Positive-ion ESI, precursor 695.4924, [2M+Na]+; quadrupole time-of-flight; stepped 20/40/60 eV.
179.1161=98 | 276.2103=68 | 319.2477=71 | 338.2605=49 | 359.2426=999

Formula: C18H32N4O2
Smiles: CCc1c(C(=O)N2CC(C)N(CCO)C(C)C2)cnn1CC(C)C
